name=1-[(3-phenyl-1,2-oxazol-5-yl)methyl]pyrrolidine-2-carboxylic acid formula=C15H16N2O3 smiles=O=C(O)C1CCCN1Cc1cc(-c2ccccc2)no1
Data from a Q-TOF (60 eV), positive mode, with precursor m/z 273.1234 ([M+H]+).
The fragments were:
# Strong
77.039 / 100.077 / 70.066 / 104.050
# Medium
128.065 / 130.066 / 103.055 / 105.034 / 82.066 / 106.066 / 127.055 / 102.047 / 79.055
# Weak
83.074 / 144.045 / 117.058 / 116.050 / 91.055 / 156.082 / 80.050
CCS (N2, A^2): 167.5
